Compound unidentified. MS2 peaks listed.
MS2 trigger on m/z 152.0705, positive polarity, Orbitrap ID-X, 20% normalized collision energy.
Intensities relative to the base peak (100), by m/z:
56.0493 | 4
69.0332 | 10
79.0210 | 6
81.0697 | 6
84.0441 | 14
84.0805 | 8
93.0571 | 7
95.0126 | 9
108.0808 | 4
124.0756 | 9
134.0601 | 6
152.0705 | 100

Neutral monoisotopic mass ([M+H-H2O]+): 152.0705 + 17.0033 = 169.0738 Da
For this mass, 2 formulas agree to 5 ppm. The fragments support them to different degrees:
C8H11NO3 -0.6 ppm, 93%
We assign C8H11NO3, which fits the MS/MS peaks best (-0.6 ppm; RDBE = 4).
Top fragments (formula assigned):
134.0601 C8H8NO+, loss of water (H2O)
124.0756 C7H10NO+, loss of carbon monoxide (CO)
108.0808 C7H10N+, loss of carbon dioxide (CO2)
95.0126 C5H3O2+, loss of C3H7N
93.0571 C6H7N+, loss of C2H3O2
84.0805 C5H10N+, loss of C3O2
84.0441 C4H6NO+, loss of C4H4O
69.0332 C4H5O+, loss of C4H5NO
56.0493 C3H6N+, loss of C5H4O2
Cleavage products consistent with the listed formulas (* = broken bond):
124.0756 *C1(C(=O)NC2CC2)CC1
95.0126 *C(=O)C1(C(*)=O)CC1
84.0441 *C(=O)NC1CC1
56.0493 *NC1CC1
The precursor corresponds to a C8H11NO3 species with structure O=C(O)C1(C(=O)NC2CC2)CC1.
